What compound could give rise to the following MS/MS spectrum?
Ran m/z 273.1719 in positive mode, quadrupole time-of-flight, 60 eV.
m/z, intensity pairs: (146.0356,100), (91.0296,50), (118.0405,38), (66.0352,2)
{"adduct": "[M+H]+", "formula": "C15H20N4O", "smiles": "CC(C)CC1CCN(C(=O)c2cc3ncccn3n2)C1"}
